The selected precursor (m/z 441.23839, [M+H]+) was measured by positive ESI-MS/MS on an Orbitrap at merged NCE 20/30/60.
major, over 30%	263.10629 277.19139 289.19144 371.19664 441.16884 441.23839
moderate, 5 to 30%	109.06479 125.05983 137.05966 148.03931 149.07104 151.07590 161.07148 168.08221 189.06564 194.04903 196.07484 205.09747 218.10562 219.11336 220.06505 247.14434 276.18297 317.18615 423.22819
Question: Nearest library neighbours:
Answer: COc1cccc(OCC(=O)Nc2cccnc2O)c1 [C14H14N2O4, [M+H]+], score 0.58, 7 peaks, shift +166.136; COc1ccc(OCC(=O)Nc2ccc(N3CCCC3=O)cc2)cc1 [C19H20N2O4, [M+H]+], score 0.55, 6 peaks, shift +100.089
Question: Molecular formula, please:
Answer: C25H32N2O5
Question: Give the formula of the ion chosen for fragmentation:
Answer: C25H33N2O5+
Question: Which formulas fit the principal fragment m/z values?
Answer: 371.19664 C21H27N2O4+, 289.19144 C17H25N2O2+, 277.19139 C16H25N2O2+, 205.09747 C11H13N2O2+, 151.07590 C9H11O2+
Question: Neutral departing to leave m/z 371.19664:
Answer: C4H6O
Question: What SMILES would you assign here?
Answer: COc1cccc(OCC(=O)Nc2ccc3c(c2)N(CCC(C)C)C(=O)C(C)(C)CO3)c1
